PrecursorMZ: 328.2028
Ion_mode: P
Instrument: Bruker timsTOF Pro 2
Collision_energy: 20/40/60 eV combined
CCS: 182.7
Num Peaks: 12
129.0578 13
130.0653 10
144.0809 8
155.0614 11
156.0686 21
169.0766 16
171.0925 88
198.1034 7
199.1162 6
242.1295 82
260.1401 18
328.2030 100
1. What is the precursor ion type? [M+H]+
2. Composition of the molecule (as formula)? C19H25N3O2
3. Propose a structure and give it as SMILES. CCC1(C)COCCN1C(=O)c1cc(N(C)C)c2ccccc2n1
4. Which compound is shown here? 2-(3-ethyl-3-methylmorpholine-4-carbonyl)-N,N-dimethylquinolin-4-amine
